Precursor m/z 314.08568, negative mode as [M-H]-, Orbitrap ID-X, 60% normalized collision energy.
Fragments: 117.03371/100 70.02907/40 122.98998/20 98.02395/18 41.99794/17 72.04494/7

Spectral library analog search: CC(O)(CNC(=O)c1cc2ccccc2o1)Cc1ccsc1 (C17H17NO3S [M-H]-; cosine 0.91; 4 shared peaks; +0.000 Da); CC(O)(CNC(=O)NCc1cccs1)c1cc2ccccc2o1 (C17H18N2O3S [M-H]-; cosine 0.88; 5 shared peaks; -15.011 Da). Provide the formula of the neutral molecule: C17H17NO3S. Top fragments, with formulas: 72.04494 C3H6NO-, 41.99794 CNO-. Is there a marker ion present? 41.99794 = cyanate. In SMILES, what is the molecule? CC(O)(CNC(=O)Cc1ccsc1)c1cc2ccccc2o1.
